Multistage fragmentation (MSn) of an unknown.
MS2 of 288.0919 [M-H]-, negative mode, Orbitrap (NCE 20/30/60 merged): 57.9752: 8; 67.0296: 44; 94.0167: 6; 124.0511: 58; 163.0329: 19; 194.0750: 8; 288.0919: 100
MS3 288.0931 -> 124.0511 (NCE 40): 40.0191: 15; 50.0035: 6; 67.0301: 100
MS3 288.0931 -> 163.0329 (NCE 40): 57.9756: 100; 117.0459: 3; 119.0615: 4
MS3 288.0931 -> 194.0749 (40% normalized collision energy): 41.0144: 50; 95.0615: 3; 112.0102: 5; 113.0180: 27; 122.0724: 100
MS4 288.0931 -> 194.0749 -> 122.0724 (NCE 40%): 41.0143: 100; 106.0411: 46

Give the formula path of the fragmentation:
C13H14N5OS- -(C8H8N2S)-> C5H6N3O-
C13H14N5OS- -(C5H7N3O)-> C8H7N2S-
C13H14N5OS- -(C4H2N2O)-> C9H12N3S- -(C3H4S)-> C6H8N3-
- Give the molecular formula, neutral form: C13H15N5OS
- Please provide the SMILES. Cc1cn2c(CN(C)C(=O)c3cn[nH]c3)c(C)nc2s1
